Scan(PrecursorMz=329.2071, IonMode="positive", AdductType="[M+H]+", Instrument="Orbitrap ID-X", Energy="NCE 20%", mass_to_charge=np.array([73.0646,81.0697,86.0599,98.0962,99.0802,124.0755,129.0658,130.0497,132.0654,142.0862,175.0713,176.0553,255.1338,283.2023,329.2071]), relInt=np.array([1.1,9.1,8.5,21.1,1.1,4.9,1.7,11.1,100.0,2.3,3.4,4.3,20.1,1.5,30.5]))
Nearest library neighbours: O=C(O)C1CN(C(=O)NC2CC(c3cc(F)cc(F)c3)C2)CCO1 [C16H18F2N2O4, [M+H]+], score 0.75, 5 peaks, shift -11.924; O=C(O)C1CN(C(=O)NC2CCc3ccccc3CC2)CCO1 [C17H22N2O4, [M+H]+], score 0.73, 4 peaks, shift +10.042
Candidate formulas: C16H28N2O5 (0.0 ppm), C22H26F2 (-1.3 ppm), C17H24N6O (-4.1 ppm); 15 CHNOPSFCl formulas within 5 ppm
Q: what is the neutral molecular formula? C16H28N2O5
Assigned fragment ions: 255.1338 C12H19N2O4+, 132.0654 C5H10NO3+, 130.0497 C5H8NO3+, 98.0962 C6H12N+, 81.0697 C6H9+
Double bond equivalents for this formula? 4
What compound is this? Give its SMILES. CCCCOC1CC(NC(=O)N2CCOC(C(=O)O)C2)C1(C)C
